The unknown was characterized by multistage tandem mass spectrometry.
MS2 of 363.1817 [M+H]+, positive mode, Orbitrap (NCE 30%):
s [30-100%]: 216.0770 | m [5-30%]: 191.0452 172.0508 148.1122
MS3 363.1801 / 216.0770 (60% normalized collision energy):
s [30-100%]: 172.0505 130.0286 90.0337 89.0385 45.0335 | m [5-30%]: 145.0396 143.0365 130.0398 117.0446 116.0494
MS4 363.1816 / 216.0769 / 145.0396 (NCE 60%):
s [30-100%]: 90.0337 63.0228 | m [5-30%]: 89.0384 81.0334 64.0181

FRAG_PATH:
C21H23N4O2+, minus C10H13N gives C11H10N3O2+, minus C3H5NO gives C8H5N2O+
Formula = C21H22N4O2
Smiles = CCc1ccc(C2CNCCN2C(=O)c2n[nH]c(=O)c3ccccc23)cc1
